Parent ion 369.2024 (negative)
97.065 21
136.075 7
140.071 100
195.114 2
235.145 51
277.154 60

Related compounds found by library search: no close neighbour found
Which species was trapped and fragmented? [M+HCOO]-
neutral_monoisotopic_mass: 324.2049
Top-ranked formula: C17H28N2O4
What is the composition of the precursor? C18H29N2O6-
Going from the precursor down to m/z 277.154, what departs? C3H8O3
Molecular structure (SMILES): CCOC(=O)CC(C)(C)CC(=O)NC1CCC(=O)NC1C1CC1
Instrument: Bruker timsTOF Pro 2
Which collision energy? 40 eV
CCS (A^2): 202.2
